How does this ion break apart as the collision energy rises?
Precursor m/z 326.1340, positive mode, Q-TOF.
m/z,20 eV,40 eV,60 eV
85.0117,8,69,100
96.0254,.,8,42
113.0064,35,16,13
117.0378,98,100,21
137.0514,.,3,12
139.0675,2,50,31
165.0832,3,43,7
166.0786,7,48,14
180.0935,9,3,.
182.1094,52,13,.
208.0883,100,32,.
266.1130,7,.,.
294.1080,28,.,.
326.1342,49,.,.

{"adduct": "[M+H]+", "fragments": "294.1080 C14H17FN3OS+, 208.0883 C10H11FN3O+, 182.1094 C9H13FN3+, 166.0786 C8H9FN3+, 165.0832 C9H10FN2+, 139.0675 C7H8FN2+, 137.0514 C7H6FN2+, 117.0378 C5H9OS+", "formula": "C15H20FN3O2S", "smiles": "COC1(C(=O)N2CCN(c3cccc(F)n3)CC2)CCSC1"}
